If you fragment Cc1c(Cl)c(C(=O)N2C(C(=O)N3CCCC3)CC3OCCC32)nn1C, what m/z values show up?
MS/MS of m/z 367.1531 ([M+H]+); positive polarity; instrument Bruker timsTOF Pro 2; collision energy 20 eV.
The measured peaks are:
strong (>30%): 268.0858
medium (5-30%): 157.0170 296.0804 367.1545
Collision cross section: 183.4
